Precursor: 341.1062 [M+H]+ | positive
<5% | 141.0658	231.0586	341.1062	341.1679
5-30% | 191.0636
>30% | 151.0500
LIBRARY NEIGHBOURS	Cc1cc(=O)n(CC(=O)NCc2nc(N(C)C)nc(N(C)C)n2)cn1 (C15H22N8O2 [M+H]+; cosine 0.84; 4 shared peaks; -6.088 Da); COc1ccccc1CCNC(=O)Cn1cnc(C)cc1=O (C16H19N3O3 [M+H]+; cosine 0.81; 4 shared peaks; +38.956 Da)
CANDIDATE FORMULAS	C8H20Cl2F2N6O2 (-1.1 ppm), C17H16N4O2S (-1.4 ppm), C17H13F5N2 (-2.8 ppm); 43 CHNOPSFCl formulas within 5 ppm
FORMULA	C17H16N4O2S
SMILES	Cc1cc(=O)n(CC(=O)Nc2ccccc2-c2csc(C)n2)cn1
INSTRUMENT	Orbitrap ID-X
COLLISION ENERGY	20% (normalized)
